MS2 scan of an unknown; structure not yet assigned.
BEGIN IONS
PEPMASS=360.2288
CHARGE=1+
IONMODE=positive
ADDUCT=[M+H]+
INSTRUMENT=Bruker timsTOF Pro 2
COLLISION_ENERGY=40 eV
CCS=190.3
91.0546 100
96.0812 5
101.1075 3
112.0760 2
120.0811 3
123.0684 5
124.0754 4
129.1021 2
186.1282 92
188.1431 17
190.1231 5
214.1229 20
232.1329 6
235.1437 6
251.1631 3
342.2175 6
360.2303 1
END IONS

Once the [M+H]+ adduct is accounted for, M = 360.2288 - 1.0073 = 359.2215 Da.
10 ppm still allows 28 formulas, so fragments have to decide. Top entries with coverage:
C20H29N3O3 +1.8 ppm, 100%
C16H25N9O +9.2 ppm, 100%
C25H29NO -9.4 ppm, 91%
Candidates C20H29N3O3 and C16H25N9O share identical fragment coverage; final call C20H29N3O3 (+1.8 ppm, RDBE 8).
The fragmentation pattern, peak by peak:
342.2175 C20H28N3O2+, loss of water (H2O)
235.1437 C13H19N2O2+, loss of C7H11NO
232.1329 C14H18NO2+, loss of C6H12N2O
214.1229 C14H16NO+, loss of C6H14N2O2
188.1431 C13H18N+, loss of C7H12N2O3
186.1282 C13H16N+, loss of C7H14N2O3
91.0546 C7H7+, loss of C13H23N3O3; benzyl/tropylium
Which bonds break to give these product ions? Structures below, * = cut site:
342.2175 *C1(CC(=O)N2CCNC(=O)C2(C)C)CCCN(Cc2ccccc2)C1
232.1329 *C(=O)CC1(O)CCCN(Cc2ccccc2)C1
214.1229 *C(=O)CC1(*)CCCN(Cc2ccccc2)C1
188.1431 *CC1(*)CCCN(Cc2ccccc2)C1
Record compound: 4-[2-(1-benzyl-3-hydroxypiperidin-3-yl)acetyl]-3,3-dimethylpiperazin-2-one [C20H29N3O3] CC1(C)C(=O)NCCN1C(=O)CC1(O)CCCN(Cc2ccccc2)C1
